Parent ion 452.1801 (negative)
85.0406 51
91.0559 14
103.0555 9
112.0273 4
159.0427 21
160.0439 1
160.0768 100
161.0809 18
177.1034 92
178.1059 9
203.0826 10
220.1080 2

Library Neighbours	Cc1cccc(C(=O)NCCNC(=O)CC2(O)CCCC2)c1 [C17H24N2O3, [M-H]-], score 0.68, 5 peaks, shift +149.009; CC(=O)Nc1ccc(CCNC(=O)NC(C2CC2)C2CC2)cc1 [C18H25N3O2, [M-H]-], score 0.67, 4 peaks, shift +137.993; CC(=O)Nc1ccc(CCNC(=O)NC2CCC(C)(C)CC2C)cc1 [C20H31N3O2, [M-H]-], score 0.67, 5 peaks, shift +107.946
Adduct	[M+HCOO]-
Candidate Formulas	C21H24F3N3O2 (-0.4 ppm), C11H22F5N9O2 (+0.6 ppm), C14H31ClFN3O7 (-3.8 ppm), C16H31ClN5O3P (-8.4 ppm); 106 CHNOPSFCl formulas within 10 ppm
Formula	C21H24F3N3O2
Groups	amide; urea; benzene ring; trifluoromethyl
Smiles	c1cccc(CC(NC(=O)NC(C)Cc2ccc(C(F)(F)F)cc2)C(=O)NC)c1
Instrument	Bruker timsTOF Pro 2
Collision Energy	40 eV
Ccs	203.0
